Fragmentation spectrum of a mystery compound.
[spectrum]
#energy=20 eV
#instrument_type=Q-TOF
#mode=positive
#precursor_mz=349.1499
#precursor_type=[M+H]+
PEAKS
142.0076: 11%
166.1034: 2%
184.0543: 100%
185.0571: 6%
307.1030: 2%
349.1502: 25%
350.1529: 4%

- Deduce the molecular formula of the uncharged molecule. C17H21FN4OS
- What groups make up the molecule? amide; thioether; benzene ring; aryl fluoride
- What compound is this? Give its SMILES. CC(C)n1cnnc1SCC(=O)N(Cc1ccccc1F)C1CC1
